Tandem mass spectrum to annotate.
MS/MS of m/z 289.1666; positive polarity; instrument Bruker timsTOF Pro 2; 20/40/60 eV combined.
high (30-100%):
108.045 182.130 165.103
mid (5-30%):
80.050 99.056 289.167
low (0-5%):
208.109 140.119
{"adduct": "[M+H]+", "neutral_mass": "288.1586", "precursor_ion": "C15H21N4O2+", "fragments": "182.130 C9H16N3O+, 165.103 C9H13N2O+, 108.045 C6H6NO+, 99.056 C4H7N2O+, 80.050 C5H6N+", "formula": "C15H20N4O2", "rdbe": "8", "groups": "amide", "smiles": "Cc1nnc(CC2CCC(NC(=O)c3c[nH]cc3C)C2)o1"}
